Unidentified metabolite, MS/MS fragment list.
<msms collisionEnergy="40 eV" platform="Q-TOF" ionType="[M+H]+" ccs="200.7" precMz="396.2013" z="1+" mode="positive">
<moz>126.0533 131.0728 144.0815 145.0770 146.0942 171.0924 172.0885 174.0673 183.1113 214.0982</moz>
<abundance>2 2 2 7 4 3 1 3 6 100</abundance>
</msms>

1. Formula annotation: C19H24F3N5O
2. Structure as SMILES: Cc1ccc(-n2nc(NC(=O)N3CCN(CC(F)(F)F)C(C)C3)cc2C)cc1
